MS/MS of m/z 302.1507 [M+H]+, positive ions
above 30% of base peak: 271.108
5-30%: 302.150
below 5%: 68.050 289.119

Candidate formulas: C16H19N3O3 (+2.6 ppm), C12H23F3NO2P (+5.2 ppm), C10H20N7O2P (+6.0 ppm); 30 CHNOPSFCl formulas within 10 ppm
Give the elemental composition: C16H19N3O3
Fragment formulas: 271.108 C15H15N2O3+
Which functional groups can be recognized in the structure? amide; imide; urea; benzene ring; pyrrolidine
Proper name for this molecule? 3-(2-{1,3-dioxo-hexahydro-1H-pyrrolo[1,2-c]imidazol-2-yl}ethyl)-N-methylbenzamide
SMILES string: c1ccc(CCN2C(=O)C3CCCN3C2=O)cc1C(=O)NC
MS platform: Bruker timsTOF Pro 2
Which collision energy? 20 eV
Collision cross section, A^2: 165.8
